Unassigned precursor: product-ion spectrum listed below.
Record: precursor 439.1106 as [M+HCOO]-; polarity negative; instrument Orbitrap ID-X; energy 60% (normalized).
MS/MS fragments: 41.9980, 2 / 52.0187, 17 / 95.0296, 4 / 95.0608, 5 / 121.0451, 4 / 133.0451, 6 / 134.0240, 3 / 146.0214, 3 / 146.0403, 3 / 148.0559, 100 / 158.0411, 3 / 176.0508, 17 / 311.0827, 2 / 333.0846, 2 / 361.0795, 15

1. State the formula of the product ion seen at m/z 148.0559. C9H7FN-
2. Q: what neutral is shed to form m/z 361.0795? C2H6O3
3. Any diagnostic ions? 41.9980 = cyanate
4. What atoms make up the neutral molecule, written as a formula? C19H17F3N2O4
5. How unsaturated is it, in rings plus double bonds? 11
6. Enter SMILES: COC(=O)N1CCc2ccc(F)cc2C1C(=O)Nc1cccc(OC(F)F)c1
